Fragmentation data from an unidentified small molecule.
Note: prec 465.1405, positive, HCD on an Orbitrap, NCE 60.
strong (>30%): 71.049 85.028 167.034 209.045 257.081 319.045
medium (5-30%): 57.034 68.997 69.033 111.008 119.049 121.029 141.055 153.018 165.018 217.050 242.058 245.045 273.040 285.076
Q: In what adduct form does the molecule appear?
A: [M+H]+
Q: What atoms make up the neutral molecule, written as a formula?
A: C22H24O11
Q: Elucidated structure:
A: COc1cc(O)c2c(=O)cc(C3(O)C=CC(OC4OC(CO)C(O)C(O)C4O)C=C3)oc2c1
